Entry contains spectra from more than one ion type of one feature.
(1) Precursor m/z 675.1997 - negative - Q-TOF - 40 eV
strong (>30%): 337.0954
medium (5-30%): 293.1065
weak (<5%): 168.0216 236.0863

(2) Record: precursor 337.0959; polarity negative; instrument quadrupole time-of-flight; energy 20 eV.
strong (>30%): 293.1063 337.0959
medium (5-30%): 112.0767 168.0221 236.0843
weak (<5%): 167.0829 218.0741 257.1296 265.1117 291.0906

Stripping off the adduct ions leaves 338.1035 from 675.1997 as [2M-H]-, 338.1032 from 337.0959 as [M-H]-.
1. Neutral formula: C16H19ClN2O4
2. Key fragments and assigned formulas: from the [M-H]- precursor, 293.1063 C15H18ClN2O2-; 291.0906 C15H16ClN2O2-; 236.0843 C13H15ClNO-; 168.0221 C8H7ClNO-; 112.0767 C6H10NO-
3. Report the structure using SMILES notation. CNC(=O)C1CCC(C(=O)O)N(C(=O)c2cccc(Cl)c2C)C1
